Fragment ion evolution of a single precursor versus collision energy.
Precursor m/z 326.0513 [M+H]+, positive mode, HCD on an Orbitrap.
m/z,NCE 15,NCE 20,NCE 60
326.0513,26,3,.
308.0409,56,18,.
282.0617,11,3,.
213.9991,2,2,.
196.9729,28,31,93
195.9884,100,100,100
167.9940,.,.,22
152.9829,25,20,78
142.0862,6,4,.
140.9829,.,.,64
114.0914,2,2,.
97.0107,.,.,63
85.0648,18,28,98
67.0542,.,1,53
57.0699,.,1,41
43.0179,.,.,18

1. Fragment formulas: 308.0409 C14H14NO3S2+; 282.0617 C13H16NO2S2+; 196.9729 C8H5O2S2+; 195.9884 C8H6NOS2+; 167.9940 C7H6NS2+; 152.9829 C7H5S2+; 140.9829 C6H5S2+; 85.0648 C5H9O+
2. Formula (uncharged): C14H15NO4S2
3. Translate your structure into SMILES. O=C(O)c1sc2ccsc2c1CNC(=O)C1CCCCO1
